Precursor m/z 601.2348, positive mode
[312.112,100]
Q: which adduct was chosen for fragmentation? [2M+Na]+. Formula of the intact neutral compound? C15H16FN3O2. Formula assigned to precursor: C30H32F2N6NaO4+. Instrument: Bruker timsTOF Pro 2. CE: 20 eV. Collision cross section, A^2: 235.8.
